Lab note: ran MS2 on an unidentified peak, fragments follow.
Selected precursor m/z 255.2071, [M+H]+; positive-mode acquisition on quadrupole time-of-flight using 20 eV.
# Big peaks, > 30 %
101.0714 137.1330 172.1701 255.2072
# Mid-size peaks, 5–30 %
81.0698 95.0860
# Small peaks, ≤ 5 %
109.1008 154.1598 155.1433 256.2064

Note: [M+H]+ assumed; M = 255.2071 - 1.0073 = 254.1998 Da.
There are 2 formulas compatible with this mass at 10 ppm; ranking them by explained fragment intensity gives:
C14H26N2O2 +1.6 ppm, 98%
C7H23FN8O +7.6 ppm, 0%
No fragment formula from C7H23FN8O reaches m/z 137.1330, yet C14H26N2O2 explains it as C10H17+.
The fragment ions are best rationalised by C14H26N2O2 (delta +1.6 ppm, RDBE 3).
The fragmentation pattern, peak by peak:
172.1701 C10H22NO+, loss of C4H5NO
137.1330 C10H17+, loss of C4H10N2O2
101.0714 C4H9N2O+, loss of C10H18O
95.0860 C7H11+, loss of C7H16N2O2
81.0698 C6H9+, loss of C8H18N2O2
Cleavage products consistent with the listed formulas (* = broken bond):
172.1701 *NC1(CO)CC(C)CC(C)(C)C1
137.1330 *CC1(*)CC(C)CC(C)(C)C1
101.0714 *NC(=O)NC1CC1
81.0698 *C(C)CC(*)(C)C
Correct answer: CC1CC(C)(C)CC(CO)(NC(=O)NC2CC2)C1 with formula C14H26N2O2
